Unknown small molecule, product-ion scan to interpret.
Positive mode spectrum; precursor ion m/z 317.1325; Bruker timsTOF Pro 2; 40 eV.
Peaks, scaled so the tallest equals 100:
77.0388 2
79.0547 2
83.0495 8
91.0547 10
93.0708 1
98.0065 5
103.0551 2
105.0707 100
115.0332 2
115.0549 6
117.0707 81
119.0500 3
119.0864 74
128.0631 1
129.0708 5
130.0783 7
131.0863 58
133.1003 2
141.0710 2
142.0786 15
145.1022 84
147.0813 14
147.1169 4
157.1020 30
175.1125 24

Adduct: [M+H]+
Formula: C17H20N2O2S
Smiles: Cc1ccc(C2(C(=O)NCc3nccs3)CCOCC2)cc1
